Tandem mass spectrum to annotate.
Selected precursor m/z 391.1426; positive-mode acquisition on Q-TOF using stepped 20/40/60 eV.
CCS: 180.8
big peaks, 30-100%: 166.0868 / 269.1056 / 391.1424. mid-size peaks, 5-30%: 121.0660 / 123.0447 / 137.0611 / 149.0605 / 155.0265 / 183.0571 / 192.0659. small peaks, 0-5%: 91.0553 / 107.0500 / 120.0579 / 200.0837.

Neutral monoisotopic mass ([M+H]+): 391.1426 - 1.0073 = 390.1353 Da
Mass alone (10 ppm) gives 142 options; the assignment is C20H23ClN2O4, error +1.8 ppm, RDBE 10.
Main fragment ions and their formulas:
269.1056 C13H18ClN2O2+, loss of C7H6O2
192.0659 C10H10NO3+, loss of C10H14ClNO
183.0571 C10H12ClO+, loss of C10H12N2O3
166.0868 C9H12NO2+, loss of C11H12ClNO2
155.0265 C8H8ClO+, loss of C12H16N2O3
149.0605 C9H9O2+, loss of C11H15ClN2O2
137.0611 C8H9O2+, loss of C12H15ClN2O2
123.0447 C7H7O2+, loss of C13H17ClN2O2
121.0660 C8H9O+, loss of C12H15ClN2O3
Suggested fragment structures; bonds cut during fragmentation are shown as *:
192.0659 *C(=O)N1CCOc2cc(O)ccc2C1
183.0571 *CCc1cc(Cl)ccc1OCC
166.0868 *N1CCOc2cc(O)ccc2C1
155.0265 *c1cc(Cl)ccc1OCC
Top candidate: N-[2-(5-chloro-2-ethoxyphenyl)ethyl]-8-hydroxy-2,3,4,5-tetrahydro-1,4-benzoxazepine-4-carboxamide, C20H23ClN2O4, SMILES C1COc2cc(O)ccc2CN1C(=O)NCCc1cc(Cl)ccc1OCC
